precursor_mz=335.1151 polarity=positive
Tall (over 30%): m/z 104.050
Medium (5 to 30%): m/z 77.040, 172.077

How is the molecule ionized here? [M+H]+
Monoisotopic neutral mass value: 334.1066
Possible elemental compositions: C18H14N4O3 (+3.7 ppm), C10H18N6O5S (+5.6 ppm), C15H24ClO4P (-6.7 ppm), C15H20F2O4S (+8.3 ppm), C10H21F3N4OS2 (-9.2 ppm); 80 CHNOPSFCl formulas within 10 ppm
What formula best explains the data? C18H14N4O3
What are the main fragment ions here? 172.077 C11H10NO+, 77.040 C6H5+
Marker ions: 77.040 = phenyl
Groups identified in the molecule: benzene ring, pyridine
SMILES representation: Cc1oc(-c2ccccc2)nc1Cn1c(-c2ccccn2)noc1=O
Which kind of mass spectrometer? Bruker timsTOF Pro 2
Collision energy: 60 eV
